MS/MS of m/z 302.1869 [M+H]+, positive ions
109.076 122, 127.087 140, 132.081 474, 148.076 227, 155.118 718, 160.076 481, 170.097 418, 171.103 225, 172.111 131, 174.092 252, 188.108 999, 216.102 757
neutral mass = 301.1790
formula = C17H23N3O2
fragments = 216.102 C13H14NO2+; 188.108 C12H14NO+; 174.092 C11H12NO+; 170.097 C12H12N+; 160.076 C10H10NO+; 155.118 C8H15N2O+; 148.076 C9H10NO+; 132.081 C9H10N+
smiles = NC1CCN(C(=O)CCCN2C(=O)CCc3ccccc32)C1
instrument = Bruker timsTOF Pro 2
collision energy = 40 eV
ccs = 172.1
